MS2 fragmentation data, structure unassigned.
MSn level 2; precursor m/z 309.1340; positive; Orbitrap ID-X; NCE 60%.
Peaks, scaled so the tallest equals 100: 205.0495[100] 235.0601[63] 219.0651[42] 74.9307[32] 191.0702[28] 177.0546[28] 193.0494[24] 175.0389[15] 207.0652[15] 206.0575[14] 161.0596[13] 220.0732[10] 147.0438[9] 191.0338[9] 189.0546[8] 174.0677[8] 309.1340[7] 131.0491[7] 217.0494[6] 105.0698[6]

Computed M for [M+H]+: 309.1340 - 1.0073 = 308.1267
Neutral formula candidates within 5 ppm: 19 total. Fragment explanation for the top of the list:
C9H20N6O4S +0.2 ppm, 27%
C16H20O6 +2.4 ppm, 91%
C14H22F2O3S +3.1 ppm, 66%
C10H21FN6S2 +4.6 ppm, 18%
C12H19F3N4S -5.0 ppm, 19%
C16H20O6 was retained as the molecular formula: +2.4 ppm, RDBE 7, best fragment agreement.
Fragment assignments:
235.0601 C12H11O5+, loss of C4H10O
219.0651 C12H11O4+, loss of C4H10O2
205.0495 C11H9O4+, loss of C5H12O2
193.0494 C10H9O4+, loss of C6H12O2
191.0702 C11H11O3+, loss of C5H10O3
177.0546 C10H9O3+, loss of C6H12O3
175.0389 C10H7O3+, loss of C6H14O3
Interpreted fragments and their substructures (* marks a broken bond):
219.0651 *Cc1c(OC)cc2oc(=O)ccc2c1OC
205.0495 *c1c(OC)cc2oc(=O)ccc2c1OC
Natural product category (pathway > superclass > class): Shikimates and Phenylpropanoids / Coumarins
Most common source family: Rutaceae
Taken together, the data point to Ent-toddalolactone (C16H20O6; COc1cc2oc(=O)ccc2c(OC)c1CC(O)C(C)(C)O).
